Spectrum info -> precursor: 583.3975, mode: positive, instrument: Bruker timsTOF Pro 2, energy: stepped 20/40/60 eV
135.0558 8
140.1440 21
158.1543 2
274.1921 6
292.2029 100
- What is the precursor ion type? [2M+H]+
- From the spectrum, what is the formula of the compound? C16H25N3O2
- What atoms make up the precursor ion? C32H51N6O4+
- Report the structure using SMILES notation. CC(C)(C)C1CCN(C(=O)NCc2cccnc2)CC1O
- Annotated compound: 4-tert-butyl-3-hydroxy-N-[(pyridin-3-yl)methyl]piperidine-1-carboxamide
